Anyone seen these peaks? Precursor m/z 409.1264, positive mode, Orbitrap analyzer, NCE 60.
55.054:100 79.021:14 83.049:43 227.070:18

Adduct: [M+Na]+
Candidate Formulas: C21H22O7 (+1.6 ppm), C16H23ClF4N2O2 (-3.2 ppm), C19H27FO3S2 (-3.6 ppm), C12H19ClF4N8 (+3.7 ppm), C14H25ClF2N4O2S (+4.4 ppm); 64 CHNOPSFCl formulas within 5 ppm
Formula: C21H22O7
Fragments: 227.070 C14H11O3+; 83.049 C5H7O+; 55.054 C4H7+
